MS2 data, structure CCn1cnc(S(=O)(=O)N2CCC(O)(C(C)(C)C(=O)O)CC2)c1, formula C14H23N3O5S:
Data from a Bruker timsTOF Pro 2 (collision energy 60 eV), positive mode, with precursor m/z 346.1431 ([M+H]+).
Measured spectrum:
>30%: [95.061 [C5H7N2+] 108.082 123.105 [C8H13N+] 159.023]
5-30%: [80.051 [C5H6N+] 82.066 [C5H8N+] 91.055 [C7H7+] 115.033 [C4H7N2S+] 122.097 [C8H12N+]]
<5%: [79.055 [C6H7+] 87.003 [C2H3N2S+] 96.069 [C5H8N2+] 105.071 [C8H9+] 106.066 143.028 [C5H7N2OS+] 177.033]
